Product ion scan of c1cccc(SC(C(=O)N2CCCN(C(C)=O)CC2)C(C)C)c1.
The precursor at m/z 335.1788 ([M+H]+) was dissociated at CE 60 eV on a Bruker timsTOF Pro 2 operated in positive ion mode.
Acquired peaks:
peak,m/z,rel_int,annotation
1,123.027,100,C7H7S+
2,109.011,72,C6H5S+
3,101.108,47,C5H13N2+
4,100.077,27,C5H10NO+
5,111.027,8,C6H7S+
6,84.082,8,C5H10N+
7,163.059,8,C10H11S+
8,87.027,7,C4H7S+
